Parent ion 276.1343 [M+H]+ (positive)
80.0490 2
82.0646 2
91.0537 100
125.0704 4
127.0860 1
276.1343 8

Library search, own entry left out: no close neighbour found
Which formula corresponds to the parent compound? C14H17N3O3
Which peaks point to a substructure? 91.0537 = benzyl/tropylium
What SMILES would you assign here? NC(=O)C1CCC2CN1C(=O)N2OCc1ccccc1
Instrument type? Orbitrap ID-X
CE: 20% (normalized)
